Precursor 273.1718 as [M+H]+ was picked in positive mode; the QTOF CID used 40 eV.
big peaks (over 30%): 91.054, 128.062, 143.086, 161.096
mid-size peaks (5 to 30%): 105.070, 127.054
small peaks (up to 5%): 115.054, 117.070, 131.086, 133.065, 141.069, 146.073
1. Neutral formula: C15H20N4O
2. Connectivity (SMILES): CC(NC(=O)c1ccccc1C(C)(C)C)c1nc[nH]n1
3. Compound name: 2-tert-butyl-N-[1-(1H-1,2,4-triazol-3-yl)ethyl]benzamide
